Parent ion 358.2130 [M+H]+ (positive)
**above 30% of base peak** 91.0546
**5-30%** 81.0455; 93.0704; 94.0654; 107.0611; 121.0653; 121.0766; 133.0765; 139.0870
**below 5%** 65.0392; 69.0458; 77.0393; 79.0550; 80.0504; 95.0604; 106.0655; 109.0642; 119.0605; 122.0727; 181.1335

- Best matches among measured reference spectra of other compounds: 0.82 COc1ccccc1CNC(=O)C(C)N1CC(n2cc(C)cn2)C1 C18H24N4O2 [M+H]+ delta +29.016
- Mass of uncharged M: 357.2052
- Best-fit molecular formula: C20H27N3O3
- Diagnostic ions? 91.0546 = benzyl/tropylium, 77.0393 = phenyl
- Inferred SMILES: COc1ccccc1CC(=O)N1CC(CO)C(c2cnn(C(C)C)c2)C1
- MS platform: Bruker timsTOF Pro 2
- CE: 60 eV
- CCS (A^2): 192.3
